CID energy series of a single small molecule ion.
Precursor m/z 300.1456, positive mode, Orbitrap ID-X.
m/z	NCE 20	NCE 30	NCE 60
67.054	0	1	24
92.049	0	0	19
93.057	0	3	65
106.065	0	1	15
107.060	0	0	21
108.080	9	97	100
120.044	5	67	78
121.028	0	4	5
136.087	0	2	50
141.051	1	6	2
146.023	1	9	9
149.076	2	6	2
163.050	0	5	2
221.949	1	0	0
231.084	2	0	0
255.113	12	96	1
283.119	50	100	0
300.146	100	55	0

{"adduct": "[M+H]+", "fragments": "283.119 C15H15N4O2+, 136.087 C7H10N3+, 120.044 C7H6NO+, 107.060 C6H7N2+, 106.065 C7H8N+, 93.057 C6H7N+, 92.049 C6H6N+, 67.054 C5H7+", "formula": "C15H17N5O2", "name": "N-(4-carbamoylphenyl)-1-methyl-4,5,6,7-tetrahydro-1H-1,2,3-benzotriazole-6-carboxamide", "smiles": "Cn1nnc2c1CC(C(=O)Nc1ccc(C(N)=O)cc1)CC2"}
